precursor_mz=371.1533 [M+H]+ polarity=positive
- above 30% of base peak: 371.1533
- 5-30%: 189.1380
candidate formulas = C19H22N4O2S (-0.9 ppm), C19H28ClO3P (-1.2 ppm), C12H19FN10OS (+3.3 ppm); 43 CHNOPSFCl formulas within 5 ppm
formula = C19H22N4O2S
fragments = 189.1380 C12H17N2+
groups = tertiary amine; aniline nitrogen; sulfonamide; benzene ring; piperazine
smiles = Cc1ccccc1N1CCN(CC2=NS(=O)(=O)c3ccccc3N2)CC1
name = 3-{[4-(2-methylphenyl)piperazin-1-yl]methyl}-2H-1lambda6,2,4-benzothiadiazine-1,1-dione
instrument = Orbitrap ID-X
collision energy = NCE 15
